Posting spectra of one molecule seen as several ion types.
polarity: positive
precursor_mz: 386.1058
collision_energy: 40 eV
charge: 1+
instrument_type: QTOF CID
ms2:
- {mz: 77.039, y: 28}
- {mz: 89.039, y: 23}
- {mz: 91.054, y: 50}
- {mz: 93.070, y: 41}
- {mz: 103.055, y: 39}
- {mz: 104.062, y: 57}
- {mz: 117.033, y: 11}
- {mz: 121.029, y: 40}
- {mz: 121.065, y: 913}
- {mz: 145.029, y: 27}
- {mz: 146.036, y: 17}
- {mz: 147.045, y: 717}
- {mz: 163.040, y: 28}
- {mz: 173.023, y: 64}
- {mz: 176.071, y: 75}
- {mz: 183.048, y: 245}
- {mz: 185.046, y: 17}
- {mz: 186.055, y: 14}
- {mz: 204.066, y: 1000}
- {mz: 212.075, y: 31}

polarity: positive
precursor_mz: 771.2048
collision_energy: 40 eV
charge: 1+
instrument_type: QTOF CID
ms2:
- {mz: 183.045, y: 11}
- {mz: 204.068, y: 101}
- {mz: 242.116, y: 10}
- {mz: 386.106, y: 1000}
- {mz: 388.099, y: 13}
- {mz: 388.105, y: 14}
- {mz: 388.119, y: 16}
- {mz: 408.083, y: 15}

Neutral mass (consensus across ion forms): 385.0985 from 386.1058 as [M+H]+; 385.0988 from 771.2048 as [2M+H]+
1. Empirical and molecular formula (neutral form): C20H19NO5S
2. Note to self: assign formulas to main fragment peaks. from the [M+H]+ precursor, 204.066 C11H10NO3+; 183.048 C9H11O2S+; 176.071 C10H10NO2+; 173.023 C10H5O3+; 147.045 C9H7O2+
3. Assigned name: N-[1-(4-methanesulfonylphenyl)ethyl]-N-methyl-4-oxo-4H-chromene-2-carboxamide
4. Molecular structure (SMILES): CC(c1ccc(S(C)(=O)=O)cc1)N(C)C(=O)c1cc(=O)c2ccccc2o1
